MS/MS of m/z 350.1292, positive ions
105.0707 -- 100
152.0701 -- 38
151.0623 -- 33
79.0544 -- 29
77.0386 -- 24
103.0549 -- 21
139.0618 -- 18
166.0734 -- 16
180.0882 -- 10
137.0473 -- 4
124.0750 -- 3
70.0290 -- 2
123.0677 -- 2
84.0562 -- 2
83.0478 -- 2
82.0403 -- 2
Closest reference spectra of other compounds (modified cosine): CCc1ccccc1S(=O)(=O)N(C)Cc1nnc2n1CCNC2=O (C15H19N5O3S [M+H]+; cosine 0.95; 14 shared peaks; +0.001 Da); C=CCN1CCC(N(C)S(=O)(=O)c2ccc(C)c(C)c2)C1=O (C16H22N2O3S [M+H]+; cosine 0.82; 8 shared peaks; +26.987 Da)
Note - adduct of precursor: [M+H]+
Which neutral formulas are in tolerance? C15H19N5O3S (+3.0 ppm), C13H21F5NO2P (-3.1 ppm), C9H21F2N5O5S (-3.5 ppm), C14H21ClF5NO (-3.6 ppm), C22H20ClNO (-4.1 ppm); 80 CHNOPSFCl formulas within 10 ppm
Neutral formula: C15H19N5O3S
Which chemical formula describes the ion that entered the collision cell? C15H20N5O3S+
Main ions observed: 180.0882 C7H10N5O+, 166.0734 C6H8N5O+, 151.0623 C6H7N4O+, 139.0618 C5H7N4O+, 137.0473 C5H5N4O+, 105.0707 C8H9+, 103.0549 C8H7+, 77.0386 C6H5+
Inferred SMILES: Cc1ccc(S(=O)(=O)N(C)Cc2nnc3n2CCNC3=O)c(C)c1
Instrument: Bruker timsTOF Pro 2
Collision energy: 60 eV
CCS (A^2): 178.8
